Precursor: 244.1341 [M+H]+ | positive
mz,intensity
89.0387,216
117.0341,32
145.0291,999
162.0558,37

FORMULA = C15H17NO2
SMILES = CC(C)C1CC1NC(=O)c1coc2ccccc12
INSTRUMENT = Bruker timsTOF Pro 2
COLLISION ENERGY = stepped 20/40/60 eV
